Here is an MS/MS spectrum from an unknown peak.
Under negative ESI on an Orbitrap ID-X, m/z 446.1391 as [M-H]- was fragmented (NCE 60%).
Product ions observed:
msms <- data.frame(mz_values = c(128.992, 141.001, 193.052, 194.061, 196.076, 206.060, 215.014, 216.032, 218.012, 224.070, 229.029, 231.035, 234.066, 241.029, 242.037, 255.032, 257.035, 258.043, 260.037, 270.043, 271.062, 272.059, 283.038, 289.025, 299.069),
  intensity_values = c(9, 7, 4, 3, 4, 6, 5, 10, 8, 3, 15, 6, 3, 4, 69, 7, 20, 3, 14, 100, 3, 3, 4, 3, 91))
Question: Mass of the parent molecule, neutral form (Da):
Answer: 447.1462
Question: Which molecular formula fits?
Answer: C24H22ClN5O2
Question: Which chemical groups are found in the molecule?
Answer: urea, benzene ring, pyrazole, pyrimidine, aryl chloride
Question: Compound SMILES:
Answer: CCc1ccc(NC(=O)N2CCc3nc4cc(-c5ccccc5Cl)[nH]n4c(=O)c3C2)cc1
